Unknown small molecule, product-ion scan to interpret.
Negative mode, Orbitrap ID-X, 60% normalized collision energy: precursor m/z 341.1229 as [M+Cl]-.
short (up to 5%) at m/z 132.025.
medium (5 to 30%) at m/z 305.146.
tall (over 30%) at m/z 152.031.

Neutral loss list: ClH (hydrogen chloride) to 305.146. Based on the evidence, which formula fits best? C17H20F2N2O. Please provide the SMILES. CC1(C)CCC(NC(=O)c2cc3c(F)cc(F)cc3[nH]2)CC1.
